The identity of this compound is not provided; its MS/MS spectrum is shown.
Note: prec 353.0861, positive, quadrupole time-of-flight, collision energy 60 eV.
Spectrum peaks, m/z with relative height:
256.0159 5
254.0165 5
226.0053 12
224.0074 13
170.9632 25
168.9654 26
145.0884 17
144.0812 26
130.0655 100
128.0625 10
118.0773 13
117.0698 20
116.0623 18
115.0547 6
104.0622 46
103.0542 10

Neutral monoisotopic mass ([M+H]+): 353.0861 - 1.0073 = 352.0788 Da
Allowing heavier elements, C16H21BrN2O2 fits at +0.5 ppm (RDBE 7).
Taking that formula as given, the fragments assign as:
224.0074 C10H11BrN+, loss of C6H11NO2
168.9654 C7H6Br+, loss of C9H16N2O2
145.0884 C10H11N+, loss of C6H11BrNO2
144.0812 C10H10N+, loss of C6H12BrNO2
130.0655 C9H8N+, loss of C7H14BrNO2
118.0773 C9H10+, loss of C7H12BrN2O2
117.0698 C9H9+, loss of C7H13BrN2O2
116.0623 C9H8+, loss of C7H14BrN2O2
104.0622 C8H8+, loss of C8H14BrN2O2
Assign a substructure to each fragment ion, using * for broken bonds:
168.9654 *C(*)c1cccc(Br)c1
Assigned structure O=C(CCN1CCOC(c2cccc(Br)c2)C1)NC1CC1; molecular formula C16H21BrN2O2.
